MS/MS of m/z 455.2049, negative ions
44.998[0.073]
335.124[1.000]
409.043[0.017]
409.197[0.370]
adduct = [M+HCOO]-
formula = C21H26N6O3
neutral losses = CH2O2 (formic acid from the adduct) to 409.197
groups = amide; carbamate; benzene ring; imidazole
smiles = CN(CCNc1ccc2ncc(-c3ccc(C(N)=O)cc3)n2n1)C(=O)OC(C)(C)C
instrument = Orbitrap ID-X
collision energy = 15% (normalized)
